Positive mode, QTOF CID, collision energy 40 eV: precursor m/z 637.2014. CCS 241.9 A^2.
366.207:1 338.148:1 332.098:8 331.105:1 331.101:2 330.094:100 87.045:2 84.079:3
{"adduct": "[2M+Na]+", "formula": "C13H19F2NO3S", "name": "3,4-difluoro-N-(1-hydroxy-4,4-dimethylpentan-3-yl)benzene-1-sulfonamide", "smiles": "CC(C)(C)C(CCO)NS(=O)(=O)c1ccc(F)c(F)c1"}
